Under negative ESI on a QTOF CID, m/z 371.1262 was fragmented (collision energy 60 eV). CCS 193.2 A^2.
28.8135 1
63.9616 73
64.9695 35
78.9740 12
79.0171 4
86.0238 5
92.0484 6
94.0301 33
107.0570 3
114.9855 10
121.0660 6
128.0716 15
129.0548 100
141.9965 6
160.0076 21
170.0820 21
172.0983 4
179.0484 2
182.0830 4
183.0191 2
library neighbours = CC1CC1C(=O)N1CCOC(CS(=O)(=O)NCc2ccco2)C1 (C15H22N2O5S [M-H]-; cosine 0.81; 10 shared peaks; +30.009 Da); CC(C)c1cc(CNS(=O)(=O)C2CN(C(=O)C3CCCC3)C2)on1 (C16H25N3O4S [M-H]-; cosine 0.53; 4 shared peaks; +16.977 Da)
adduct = [M-H]-
neutral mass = 372.1355
formula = C16H24N2O6S
fragments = 170.0820 C8H12NO3-; 160.0076 C5H6NO3S-; 129.0548 C6H9O3-; 128.0716 C6H10NO2-; 94.0301 C5H4NO-; 78.9740 HNO2S-; 64.9695 HO2S-; 63.9616 O2S-
groups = amide, sulfonamide, morpholine, furan
smiles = O=C(C1CCOCC1)N1CCOC(CS(=O)(=O)NCc2ccco2)C1
